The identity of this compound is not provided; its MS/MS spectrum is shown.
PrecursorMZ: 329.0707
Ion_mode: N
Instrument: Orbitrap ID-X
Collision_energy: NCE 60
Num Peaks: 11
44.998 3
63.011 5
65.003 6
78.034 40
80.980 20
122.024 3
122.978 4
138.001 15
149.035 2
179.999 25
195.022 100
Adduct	[M-H]-
Neutral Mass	330.0787
Precursor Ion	C15H13N4O3S-
Fragments	195.022 C8H7N2O2S-, 179.999 C7H4N2O2S-, 78.034 C5H4N-
Formula	C15H14N4O3S
Rdbe	11
Groups	amide; pyridine; thiophene; pyrimidine
Smiles	Cn1c(=O)c2cc(C(=O)NCc3cccnc3)sc2n(C)c1=O
